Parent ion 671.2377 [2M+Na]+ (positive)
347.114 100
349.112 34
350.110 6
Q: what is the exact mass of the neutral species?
324.1241
Give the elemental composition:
C16H21ClN2O3
Instrument:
Bruker timsTOF Pro 2
CE:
60 eV
Collision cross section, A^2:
244.7
